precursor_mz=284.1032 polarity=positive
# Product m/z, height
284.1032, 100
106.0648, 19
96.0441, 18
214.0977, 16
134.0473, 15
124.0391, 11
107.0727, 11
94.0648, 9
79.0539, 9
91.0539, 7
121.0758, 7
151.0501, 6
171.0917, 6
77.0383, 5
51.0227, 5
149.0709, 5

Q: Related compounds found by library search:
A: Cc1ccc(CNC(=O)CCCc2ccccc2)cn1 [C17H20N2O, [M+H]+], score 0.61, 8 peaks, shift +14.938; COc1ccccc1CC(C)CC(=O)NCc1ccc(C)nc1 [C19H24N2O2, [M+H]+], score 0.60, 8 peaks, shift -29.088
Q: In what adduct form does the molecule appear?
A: [M+H]+
Q: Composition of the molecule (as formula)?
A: C15H13N3O3
Q: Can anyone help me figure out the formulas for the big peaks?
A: 91.0539 C7H7+; 79.0539 C6H7+; 77.0383 C6H5+
Q: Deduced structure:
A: Cc1ccc(-n2c(-c3ccc(O)cc3O)n[nH]c2=O)cc1
Q: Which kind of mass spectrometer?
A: Orbitrap ID-X, MSn scans merged into one pseudo-MS2
Q: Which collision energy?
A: NCE 20/40/45/60 merged
